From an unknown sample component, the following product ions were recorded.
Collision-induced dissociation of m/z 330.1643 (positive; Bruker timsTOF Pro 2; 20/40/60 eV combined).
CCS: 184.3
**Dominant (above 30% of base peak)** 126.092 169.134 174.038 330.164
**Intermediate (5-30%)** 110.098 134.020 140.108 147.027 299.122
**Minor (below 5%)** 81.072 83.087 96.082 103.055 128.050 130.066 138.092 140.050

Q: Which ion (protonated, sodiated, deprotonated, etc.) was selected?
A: [M+H]+
Q: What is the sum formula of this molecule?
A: C18H23N3OS
Q: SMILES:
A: C1(CC(=O)NC)CCN(Cc2ncc(-c3ccccc3)s2)CC1
